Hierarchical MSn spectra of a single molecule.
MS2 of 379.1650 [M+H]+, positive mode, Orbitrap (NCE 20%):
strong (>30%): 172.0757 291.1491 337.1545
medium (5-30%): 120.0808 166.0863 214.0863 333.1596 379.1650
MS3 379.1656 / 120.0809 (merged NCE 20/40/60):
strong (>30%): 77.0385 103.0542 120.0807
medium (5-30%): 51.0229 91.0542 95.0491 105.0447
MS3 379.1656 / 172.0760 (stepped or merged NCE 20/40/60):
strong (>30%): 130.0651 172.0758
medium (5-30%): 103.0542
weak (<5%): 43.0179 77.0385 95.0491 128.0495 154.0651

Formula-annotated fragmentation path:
C22H23N2O4+, minus C14H13NO4 gives C8H10N+
C22H23N2O4+, minus C11H13NO3 gives C11H10NO+
{"formula": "C22H22N2O4", "name": "EiM08-13451", "smiles": "CC(=O)c1cn(CCC(=O)NC(Cc2ccccc2)C(=O)O)c2ccccc12"}
